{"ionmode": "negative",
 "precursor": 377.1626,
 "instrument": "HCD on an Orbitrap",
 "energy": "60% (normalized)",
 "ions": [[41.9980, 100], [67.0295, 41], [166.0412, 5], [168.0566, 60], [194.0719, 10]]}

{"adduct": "[M-H]-", "formula": "C18H23FN4O4", "diagnostic_ions": "41.9980 = cyanate", "rdbe": "9", "groups": "amide; piperazine; furan; pyrimidine; aryl fluoride", "smiles": "Cc1nc(N2CCN(C(=O)c3ccc(COC(C)C)o3)CC2)[nH]c(=O)c1F", "name": "5-fluoro-6-methyl-2-(4-{5-[(propan-2-yloxy)methyl]furan-2-carbonyl}piperazin-1-yl)-3,4-dihydropyrimidin-4-one"}
